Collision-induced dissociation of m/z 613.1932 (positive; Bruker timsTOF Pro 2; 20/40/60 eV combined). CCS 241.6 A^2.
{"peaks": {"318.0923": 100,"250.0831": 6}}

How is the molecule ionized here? [2M+Na]+
Molecular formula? C15H15F2NO3
Number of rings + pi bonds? 8
